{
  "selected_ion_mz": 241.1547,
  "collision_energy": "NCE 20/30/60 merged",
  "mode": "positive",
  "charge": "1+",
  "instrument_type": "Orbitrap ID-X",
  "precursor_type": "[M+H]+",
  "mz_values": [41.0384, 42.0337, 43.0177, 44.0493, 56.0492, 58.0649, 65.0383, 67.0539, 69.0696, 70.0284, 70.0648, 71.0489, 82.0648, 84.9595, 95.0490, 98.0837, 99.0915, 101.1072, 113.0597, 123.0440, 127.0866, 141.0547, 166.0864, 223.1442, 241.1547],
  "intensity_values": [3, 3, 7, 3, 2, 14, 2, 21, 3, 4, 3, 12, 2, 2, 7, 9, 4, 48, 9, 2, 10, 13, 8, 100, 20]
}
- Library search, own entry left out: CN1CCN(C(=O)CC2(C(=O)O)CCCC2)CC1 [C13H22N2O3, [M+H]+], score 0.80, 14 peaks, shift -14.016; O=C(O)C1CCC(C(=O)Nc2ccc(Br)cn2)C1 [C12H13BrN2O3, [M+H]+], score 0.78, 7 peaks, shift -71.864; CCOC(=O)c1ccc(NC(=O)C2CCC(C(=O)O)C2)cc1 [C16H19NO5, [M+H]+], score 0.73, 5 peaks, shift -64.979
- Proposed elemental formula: C12H20N2O3
- Propose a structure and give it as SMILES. CN1CCN(C(=O)C2C(C(=O)O)C2(C)C)CC1
